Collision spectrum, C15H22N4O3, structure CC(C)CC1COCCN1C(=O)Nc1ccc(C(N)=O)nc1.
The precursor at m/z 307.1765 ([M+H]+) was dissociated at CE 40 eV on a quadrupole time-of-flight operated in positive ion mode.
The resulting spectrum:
strong (>30%): 114.0551 [C5H8NO2+] 119.0242 [C6H3N2O+] 147.0191 [C7H3N2O2+] 162.0667 [C8H8N3O+]
medium (5-30%): 83.0862 [C6H11+] 88.0398 [C3H6NO2+] 164.0462 [C7H6N3O2+] 262.1559 [C14H20N3O2+]
CCS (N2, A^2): 178.7
